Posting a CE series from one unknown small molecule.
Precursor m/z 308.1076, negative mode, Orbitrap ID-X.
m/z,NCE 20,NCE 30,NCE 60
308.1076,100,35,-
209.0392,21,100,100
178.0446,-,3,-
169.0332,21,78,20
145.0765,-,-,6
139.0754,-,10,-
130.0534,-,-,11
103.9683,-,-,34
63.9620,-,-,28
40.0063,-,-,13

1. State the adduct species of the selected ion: [M-H]-
2. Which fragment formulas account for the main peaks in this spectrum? 169.0332 C8H9O2S-; 63.9620 O2S-; 40.0063 CN2-
3. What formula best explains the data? C14H19N3O3S
4. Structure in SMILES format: CCc1ccccc1S(=O)(=O)Nc1nnc(C(C)(C)C)o1
